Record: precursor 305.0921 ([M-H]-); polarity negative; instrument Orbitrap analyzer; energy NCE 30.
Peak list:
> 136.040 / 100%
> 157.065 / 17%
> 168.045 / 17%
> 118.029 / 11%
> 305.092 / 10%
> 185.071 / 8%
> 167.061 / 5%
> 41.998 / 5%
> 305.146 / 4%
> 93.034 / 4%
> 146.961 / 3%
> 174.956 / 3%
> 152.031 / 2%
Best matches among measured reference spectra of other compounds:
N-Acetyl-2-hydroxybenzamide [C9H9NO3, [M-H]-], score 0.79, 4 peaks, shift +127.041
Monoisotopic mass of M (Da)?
306.1004
Formula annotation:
C18H14N2O3
Formula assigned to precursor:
C18H13N2O3-
Which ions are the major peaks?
185.071 C11H9N2O-, 168.045 C11H6NO-, 167.061 C11H7N2-, 136.040 C7H6NO2-, 118.029 C7H4NO-, 93.034 C6H5O-, 41.998 CNO-
What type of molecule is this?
Naphthols and derivatives
Structural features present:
amide; phenol; benzene ring
State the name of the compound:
HNASH
Top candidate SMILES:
O=C(NN=Cc1c(O)ccc2ccccc12)c1ccccc1O
